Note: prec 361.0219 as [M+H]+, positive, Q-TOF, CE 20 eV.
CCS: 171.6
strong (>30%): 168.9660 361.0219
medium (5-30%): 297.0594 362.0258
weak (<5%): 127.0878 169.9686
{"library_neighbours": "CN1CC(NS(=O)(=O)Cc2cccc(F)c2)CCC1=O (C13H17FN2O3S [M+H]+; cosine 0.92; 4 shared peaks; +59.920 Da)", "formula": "C13H17BrN2O3S", "groups": "amide, sulfone, primary amine, benzene ring, pyrrolidine, aryl bromide", "smiles": "NC1CCN(C(=O)CS(=O)(=O)Cc2ccc(Br)cc2)C1"}
